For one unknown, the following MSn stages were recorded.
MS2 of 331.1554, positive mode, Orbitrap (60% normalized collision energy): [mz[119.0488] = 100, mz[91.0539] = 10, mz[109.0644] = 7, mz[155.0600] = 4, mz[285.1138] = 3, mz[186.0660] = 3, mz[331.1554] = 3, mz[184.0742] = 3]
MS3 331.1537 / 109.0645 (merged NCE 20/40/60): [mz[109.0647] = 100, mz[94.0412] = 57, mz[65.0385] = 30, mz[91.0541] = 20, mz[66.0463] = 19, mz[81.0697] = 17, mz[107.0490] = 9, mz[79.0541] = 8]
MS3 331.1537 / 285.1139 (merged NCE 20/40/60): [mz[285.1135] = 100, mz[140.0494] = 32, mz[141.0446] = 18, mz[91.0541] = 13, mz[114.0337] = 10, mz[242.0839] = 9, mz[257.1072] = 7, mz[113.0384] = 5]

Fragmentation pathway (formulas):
C20H19N4O+, minus C2H6O gives C18H13N4+
- Adduct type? [M+H]+
- Best-fit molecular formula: C20H18N4O
- Top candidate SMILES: CCn1nc(NC(=O)c2ccc(C)cc2)c2cc3ccccc3nc21
- What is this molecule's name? N-(1-ethylpyrazolo[3,4-b]quinolin-3-yl)-4-methylbenzamide
